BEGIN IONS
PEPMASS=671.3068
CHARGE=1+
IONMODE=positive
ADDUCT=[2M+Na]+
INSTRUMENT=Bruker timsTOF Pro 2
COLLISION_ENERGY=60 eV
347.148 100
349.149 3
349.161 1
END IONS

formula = C18H20N4O2
fragments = 347.148 C18H20N4NaO2+
